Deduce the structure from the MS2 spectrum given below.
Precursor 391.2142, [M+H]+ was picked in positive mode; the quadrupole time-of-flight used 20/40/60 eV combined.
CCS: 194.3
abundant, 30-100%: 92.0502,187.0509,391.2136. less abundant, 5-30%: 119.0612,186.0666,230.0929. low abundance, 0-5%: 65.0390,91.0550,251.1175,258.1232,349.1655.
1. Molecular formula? C23H26N4O2
2. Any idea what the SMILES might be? Cc1ccn2c(=O)c(C(=O)N3CCN(Cc4ccccc4)CCC3C)cnc2c1
